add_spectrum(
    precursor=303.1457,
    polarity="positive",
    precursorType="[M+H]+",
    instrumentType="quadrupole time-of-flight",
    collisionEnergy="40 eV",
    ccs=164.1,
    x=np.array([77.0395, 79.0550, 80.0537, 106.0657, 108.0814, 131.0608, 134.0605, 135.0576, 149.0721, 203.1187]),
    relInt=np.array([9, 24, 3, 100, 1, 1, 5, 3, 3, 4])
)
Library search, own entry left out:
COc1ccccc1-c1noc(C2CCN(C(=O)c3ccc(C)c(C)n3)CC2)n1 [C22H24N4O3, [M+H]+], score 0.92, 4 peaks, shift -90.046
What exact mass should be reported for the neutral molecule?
302.1379
Molecular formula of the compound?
C15H18N4O3
Determine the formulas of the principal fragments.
203.1187 C12H15N2O+, 135.0576 C7H7N2O+, 134.0605 C8H8NO+, 106.0657 C7H8N+, 77.0395 C6H5+
Degree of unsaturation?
9
Which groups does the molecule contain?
amide, pyrazole
Deduced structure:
O=C(NC1COCC1Oc1cn[nH]c1)c1[nH]ccc1C1CC1
